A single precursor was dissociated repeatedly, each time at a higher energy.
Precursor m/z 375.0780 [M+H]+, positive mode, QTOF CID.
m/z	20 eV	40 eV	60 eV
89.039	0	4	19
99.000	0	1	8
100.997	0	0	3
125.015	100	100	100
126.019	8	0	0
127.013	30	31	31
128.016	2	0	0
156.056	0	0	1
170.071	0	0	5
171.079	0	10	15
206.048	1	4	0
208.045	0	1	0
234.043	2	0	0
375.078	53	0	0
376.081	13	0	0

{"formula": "C18H16Cl2N4O", "smiles": "Cc1cc(C)n(-c2ccc(Cl)c(C(=O)NCc3ccc(Cl)cc3)n2)n1"}
